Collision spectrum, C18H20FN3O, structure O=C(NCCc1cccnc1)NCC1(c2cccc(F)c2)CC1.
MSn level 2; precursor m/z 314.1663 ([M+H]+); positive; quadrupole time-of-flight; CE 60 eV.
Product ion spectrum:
strong (>30%): 93.0581 106.0660 109.0457 [C7H6F+]
medium (5-30%): 77.0391 [C6H5+] 78.0342 [C5H4N+] 79.0548 83.0294 101.0394 121.0458 [C8H6F+] 133.0456 [C9H6F+] 134.0539 [C9H7F+] 149.0722 [C8H9N2O+]
Collision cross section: 167.0
